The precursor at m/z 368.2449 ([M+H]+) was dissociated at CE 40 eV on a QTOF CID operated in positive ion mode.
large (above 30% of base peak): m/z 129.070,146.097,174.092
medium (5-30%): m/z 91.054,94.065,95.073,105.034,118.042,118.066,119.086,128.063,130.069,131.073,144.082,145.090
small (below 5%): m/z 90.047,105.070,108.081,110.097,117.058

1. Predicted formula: C21H29N5O
2. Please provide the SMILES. CC(C)(C)n1cc(CN(Cc2ccc(C(=O)NC3CC3)cc2)C2CC2)nn1
